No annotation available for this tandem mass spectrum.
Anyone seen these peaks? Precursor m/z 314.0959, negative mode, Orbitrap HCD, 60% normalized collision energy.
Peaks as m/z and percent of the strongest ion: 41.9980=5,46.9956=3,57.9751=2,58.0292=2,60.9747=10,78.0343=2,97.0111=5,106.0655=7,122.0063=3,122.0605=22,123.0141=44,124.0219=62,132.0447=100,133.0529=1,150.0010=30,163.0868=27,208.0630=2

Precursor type [M-H]-; M(neutral) = 314.0959 + 1.0073 = 315.1032 Da.
The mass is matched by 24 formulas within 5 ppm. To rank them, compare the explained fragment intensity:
C9H14FN9OS +1.8 ppm, 100%
C16H17N3O2S -3.1 ppm, 100%
C11H17F4N3OS +1.0 ppm, 59%
C8H19ClFN7OS -4.0 ppm, 59%
Fragment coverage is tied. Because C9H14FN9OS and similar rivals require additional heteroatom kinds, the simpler C16H17N3O2S is chosen (-3.1 ppm; RDBE 10).
Major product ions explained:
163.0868 C9H11N2O-, loss of C7H5NOS
150.0010 C7H4NOS-, loss of C9H12N2O
132.0447 C8H6NO-, loss of C8H10N2OS
124.0219 C6H6NS-, loss of C10H10N2O2
123.0141 C6H5NS-, loss of C10H11N2O2
122.0605 C7H8NO-, loss of C9H8N2OS
106.0655 C7H8N-, loss of C9H8N2O2S
Q: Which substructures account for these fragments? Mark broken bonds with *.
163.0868 *Nc1ccc(CC(=O)NC)cc1
150.0010 *C(=O)c1cccnc1SC
124.0219 *c1cccnc1SC
123.0141 *c1cccnc1SC
Confirmed: CNC(=O)Cc1ccc(NC(=O)c2cccnc2SC)cc1 (C16H17N3O2S).
